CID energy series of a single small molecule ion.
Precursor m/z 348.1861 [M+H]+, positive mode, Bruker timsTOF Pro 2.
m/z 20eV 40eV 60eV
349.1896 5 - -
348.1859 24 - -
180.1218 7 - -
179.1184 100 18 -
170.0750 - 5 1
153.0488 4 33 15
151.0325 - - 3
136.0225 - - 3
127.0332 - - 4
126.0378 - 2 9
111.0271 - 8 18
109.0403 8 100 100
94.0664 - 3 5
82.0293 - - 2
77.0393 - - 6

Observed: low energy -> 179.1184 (C10H15N2O+) base peak; high energy -> 109.0403 (C5H5N2O+) base peak.
FRAGMENTS: 179.1184 C10H15N2O+, 153.0488 C7H9N2S+, 109.0403 C5H5N2O+
FORMULA: C17H25N5OS
SMILES: CCC(CC)n1ncc(C(=O)NC2CCc3nc(N)sc3C2)c1C
NAME: N-[(6S)-2-amino-4,5,6,7-tetrahydro-1,3-benzothiazol-6-yl]-5-methyl-1-(pentan-3-yl)-1H-pyrazole-4-carboxamide
